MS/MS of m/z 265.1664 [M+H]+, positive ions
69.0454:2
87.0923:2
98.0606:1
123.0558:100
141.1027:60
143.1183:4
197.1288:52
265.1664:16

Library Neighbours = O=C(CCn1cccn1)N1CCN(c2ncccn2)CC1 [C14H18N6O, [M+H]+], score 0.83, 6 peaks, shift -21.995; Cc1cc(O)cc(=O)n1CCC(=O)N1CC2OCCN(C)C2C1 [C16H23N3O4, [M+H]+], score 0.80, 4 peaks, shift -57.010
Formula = C13H20N4O2
Precursor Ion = C13H21N4O2+
Fragments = 197.1288 C10H17N2O2+, 143.1183 C7H15N2O+, 141.1027 C7H13N2O+, 123.0558 C6H7N2O+
Smiles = CCC(=O)N1CCN(C(=O)CCn2cccn2)CC1
Instrument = Bruker timsTOF Pro 2
Collision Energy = 20 eV
Ccs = 161.5
